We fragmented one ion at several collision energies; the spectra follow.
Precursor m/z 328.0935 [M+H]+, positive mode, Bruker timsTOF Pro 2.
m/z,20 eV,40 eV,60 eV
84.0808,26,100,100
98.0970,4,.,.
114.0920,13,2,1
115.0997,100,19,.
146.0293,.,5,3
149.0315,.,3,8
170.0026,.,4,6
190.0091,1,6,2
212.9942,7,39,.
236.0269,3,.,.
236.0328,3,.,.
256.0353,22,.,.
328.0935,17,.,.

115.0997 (C6H13NO+) dominates at low energy and 84.0808 (C5H10N+) at high energy.
Formula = C11H16F3N3O3S
Smiles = Cn1cc(S(=O)(=O)N2CCOC(C)(C)C2)c(C(F)(F)F)n1
